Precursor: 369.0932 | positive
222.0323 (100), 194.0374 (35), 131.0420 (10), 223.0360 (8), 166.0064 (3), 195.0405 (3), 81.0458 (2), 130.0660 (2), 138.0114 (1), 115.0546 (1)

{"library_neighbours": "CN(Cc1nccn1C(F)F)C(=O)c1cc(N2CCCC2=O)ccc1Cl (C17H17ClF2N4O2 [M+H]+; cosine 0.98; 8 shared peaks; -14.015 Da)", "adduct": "[M+H]+", "formula": "C16H15ClF2N4O2", "fragments": "222.0323 C11H9ClNO2+; 131.0420 C5H5F2N2+", "groups": "amide; lactam; benzene ring; imidazole; aryl chloride", "smiles": "O=C(NCc1nccn1C(F)F)c1cc(N2CCCC2=O)ccc1Cl", "instrument": "Bruker timsTOF Pro 2", "collision_energy": "40 eV", "ccs": "180.8"}
